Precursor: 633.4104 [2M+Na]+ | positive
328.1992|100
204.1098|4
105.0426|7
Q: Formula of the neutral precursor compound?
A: C17H27N3O2
Q: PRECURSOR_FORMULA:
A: C34H54N6NaO4+
Q: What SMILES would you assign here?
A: CC(C)C(NC(=O)CC1CCCCC1)c1nc(C2CC2)no1
Q: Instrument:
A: Bruker timsTOF Pro 2
Q: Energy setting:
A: 60 eV
Q: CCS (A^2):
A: 256.1
